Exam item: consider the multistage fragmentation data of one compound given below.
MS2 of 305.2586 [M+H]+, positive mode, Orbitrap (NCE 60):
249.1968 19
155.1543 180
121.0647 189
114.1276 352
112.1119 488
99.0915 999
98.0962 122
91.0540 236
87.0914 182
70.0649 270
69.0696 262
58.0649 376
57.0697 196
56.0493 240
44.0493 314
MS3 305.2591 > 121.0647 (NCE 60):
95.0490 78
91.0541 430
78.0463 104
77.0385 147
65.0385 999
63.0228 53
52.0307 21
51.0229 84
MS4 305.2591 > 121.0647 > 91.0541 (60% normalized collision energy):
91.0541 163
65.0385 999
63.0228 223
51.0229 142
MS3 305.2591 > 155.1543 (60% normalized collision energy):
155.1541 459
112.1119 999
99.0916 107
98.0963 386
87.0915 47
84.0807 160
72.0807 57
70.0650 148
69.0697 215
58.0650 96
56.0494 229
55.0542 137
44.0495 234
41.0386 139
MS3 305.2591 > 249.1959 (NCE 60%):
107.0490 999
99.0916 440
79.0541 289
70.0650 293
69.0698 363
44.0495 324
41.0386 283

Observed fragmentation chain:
C19H33N2O+ -(C11H24N2)-> C8H9O+ -(CH2O)-> C7H7+
C19H33N2O+ -(C10H14O)-> C9H19N2+
C19H33N2O+ -(C4H8)-> C15H25N2O+
1. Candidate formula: C19H32N2O
2. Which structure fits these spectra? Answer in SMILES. CC(C)(C)c1ccccc1OCCCCCN1CCNCC1
